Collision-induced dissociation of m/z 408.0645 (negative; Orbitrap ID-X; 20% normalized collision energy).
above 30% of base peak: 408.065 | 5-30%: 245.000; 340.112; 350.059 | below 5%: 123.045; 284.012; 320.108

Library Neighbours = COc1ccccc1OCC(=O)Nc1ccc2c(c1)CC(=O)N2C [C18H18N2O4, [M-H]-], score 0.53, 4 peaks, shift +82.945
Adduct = [M-H]-
Formula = C22H16ClNO5
Precursor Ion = C22H15ClNO5-
Fragments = 350.059 C20H13ClNO3-
Smiles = c12cccc(Cl)c1oc1cc(NC(=O)COc3ccc(OC)cc3)ccc1c2=O
